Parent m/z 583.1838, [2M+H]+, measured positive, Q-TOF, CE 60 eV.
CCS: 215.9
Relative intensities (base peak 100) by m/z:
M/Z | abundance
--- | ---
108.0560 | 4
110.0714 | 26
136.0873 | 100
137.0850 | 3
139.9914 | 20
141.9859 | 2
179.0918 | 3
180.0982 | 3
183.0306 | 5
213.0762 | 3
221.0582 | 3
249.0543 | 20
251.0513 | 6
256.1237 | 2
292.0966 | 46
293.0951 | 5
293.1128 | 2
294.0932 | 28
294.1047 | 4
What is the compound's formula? C13H14ClN5O
Annotate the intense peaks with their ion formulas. 292.0966 C13H15ClN5O+, 136.0873 C7H10N3+, 110.0714 C5H8N3+
Molecular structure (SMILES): CC(NC(=O)c1ccncc1Cl)c1nnc2n1CCC2
What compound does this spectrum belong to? 3-chloro-N-(1-{5H,6H,7H-pyrrolo[2,1-c][1,2,4]triazol-3-yl}ethyl)pyridine-4-carboxamide
